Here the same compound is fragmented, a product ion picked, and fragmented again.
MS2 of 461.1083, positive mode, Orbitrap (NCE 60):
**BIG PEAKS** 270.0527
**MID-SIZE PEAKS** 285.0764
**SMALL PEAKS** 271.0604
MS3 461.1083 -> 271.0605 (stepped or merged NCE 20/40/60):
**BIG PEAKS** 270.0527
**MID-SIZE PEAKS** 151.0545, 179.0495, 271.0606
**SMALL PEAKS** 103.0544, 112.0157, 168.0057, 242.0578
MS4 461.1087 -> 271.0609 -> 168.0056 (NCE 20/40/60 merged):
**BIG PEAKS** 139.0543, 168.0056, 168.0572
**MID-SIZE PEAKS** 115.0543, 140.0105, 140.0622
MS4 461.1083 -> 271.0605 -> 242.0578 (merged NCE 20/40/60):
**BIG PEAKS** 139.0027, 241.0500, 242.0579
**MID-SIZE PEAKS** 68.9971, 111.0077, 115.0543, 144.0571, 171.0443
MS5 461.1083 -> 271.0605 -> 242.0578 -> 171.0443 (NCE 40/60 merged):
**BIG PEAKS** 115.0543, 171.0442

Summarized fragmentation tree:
C22H21O11+ -(C7H10O6)-> C15H11O5+ -(CHO)-> C14H10O4+
Question: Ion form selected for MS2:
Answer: [M+H]+
Question: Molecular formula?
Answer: C22H20O11
Question: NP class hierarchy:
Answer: Shikimates and Phenylpropanoids > Flavonoids
Question: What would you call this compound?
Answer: Wogonoside
Question: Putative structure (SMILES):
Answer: COc1c(OC2OC(C(=O)O)C(O)C(O)C2O)cc(O)c2c(=O)cc(-c3ccccc3)oc12
